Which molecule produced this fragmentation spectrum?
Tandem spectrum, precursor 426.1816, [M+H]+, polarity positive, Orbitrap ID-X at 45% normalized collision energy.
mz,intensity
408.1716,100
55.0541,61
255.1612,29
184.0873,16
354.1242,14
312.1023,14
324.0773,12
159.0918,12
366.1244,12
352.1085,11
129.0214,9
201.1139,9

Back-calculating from [M+H]+, 426.1816 - 1.0073 yields a neutral mass of 425.1743 Da.
72 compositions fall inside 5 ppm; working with C21H24ClN7O (+2.9 ppm; RDBE 13).
Given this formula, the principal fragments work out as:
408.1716 C21H23ClN7+, loss of water (H2O)
366.1244 C18H17ClN7+, loss of C3H8O
354.1242 C17H17ClN7+, loss of C4H8O
352.1085 C17H15ClN7+, loss of C4H10O
324.0773 C15H11ClN7+, loss of C6H14O
184.0873 C11H10N3+, loss of C10H15ClN4O
55.0541 C4H7+, loss of C17H18ClN7O
The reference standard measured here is Vps34-IN-1, C21H24ClN7O, CC(C)(O)CNc1ncc(-c2ccnc(Nc3ccnc(Cl)c3)n2)c(CC2CC2)n1.
